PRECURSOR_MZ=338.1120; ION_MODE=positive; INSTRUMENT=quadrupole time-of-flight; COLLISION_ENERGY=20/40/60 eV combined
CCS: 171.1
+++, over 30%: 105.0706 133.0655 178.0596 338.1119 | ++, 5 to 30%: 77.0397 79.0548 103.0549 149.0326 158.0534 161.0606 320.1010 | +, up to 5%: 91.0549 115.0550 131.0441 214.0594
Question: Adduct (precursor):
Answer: [M+H]+
Question: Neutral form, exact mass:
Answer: 337.1038
Question: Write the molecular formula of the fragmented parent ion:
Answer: C16H15F3N3O2+
Question: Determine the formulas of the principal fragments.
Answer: 320.1010 C16H13F3N3O+; 178.0596 C6H7F3N3+; 161.0606 C10H9O2+; 149.0326 C5H4F3N2+
Question: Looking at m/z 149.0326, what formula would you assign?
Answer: C5H4F3N2+
Question: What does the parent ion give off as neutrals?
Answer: H2O (water) to 320.1010
Question: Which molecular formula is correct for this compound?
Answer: C16H14F3N3O2
Question: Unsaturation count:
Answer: 10
Question: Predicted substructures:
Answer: amide; benzene ring; pyrimidine; trifluoromethyl
Question: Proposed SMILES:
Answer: O=C(NCc1ncc(C(F)(F)F)cn1)C1COc2ccccc2C1
Question: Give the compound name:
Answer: N-{[5-(trifluoromethyl)pyrimidin-2-yl]methyl}-3,4-dihydro-2H-1-benzopyran-3-carboxamide
